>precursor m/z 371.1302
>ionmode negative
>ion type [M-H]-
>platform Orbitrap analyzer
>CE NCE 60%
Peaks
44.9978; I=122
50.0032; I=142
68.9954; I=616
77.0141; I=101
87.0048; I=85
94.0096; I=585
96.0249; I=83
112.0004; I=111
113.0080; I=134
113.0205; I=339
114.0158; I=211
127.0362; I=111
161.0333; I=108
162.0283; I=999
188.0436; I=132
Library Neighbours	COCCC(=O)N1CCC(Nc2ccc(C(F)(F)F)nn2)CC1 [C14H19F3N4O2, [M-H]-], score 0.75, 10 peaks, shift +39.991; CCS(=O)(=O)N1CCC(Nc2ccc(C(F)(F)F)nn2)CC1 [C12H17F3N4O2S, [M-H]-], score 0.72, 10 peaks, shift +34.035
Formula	C17H17F5N4
Fragments	162.0283 C5H3F3N3-, 113.0205 C6H3F2-, 68.9954 CF3-
Groups	tertiary amine; benzene ring; piperidine; trifluoromethyl; aryl fluoride
Smiles	Fc1cc(CN2CCC(Nc3ccc(C(F)(F)F)nn3)CC2)ccc1F
